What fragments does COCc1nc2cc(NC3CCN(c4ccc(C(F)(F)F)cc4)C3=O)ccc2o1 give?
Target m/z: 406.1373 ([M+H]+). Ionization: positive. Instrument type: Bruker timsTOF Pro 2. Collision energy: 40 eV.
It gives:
mass | Abundance
132.0452 | 24
146.0607 | 10
157.0765 | 14
159.0563 | 91
172.0641 | 10
173.0715 | 74
174.0532 | 33
175.0873 | 36
184.0640 | 12
185.0717 | 62
186.0793 | 40
187.0579 | 15
188.0686 | 25
200.0689 | 31
226.0479 | 12
374.1124 | 100
CCS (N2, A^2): 202.8
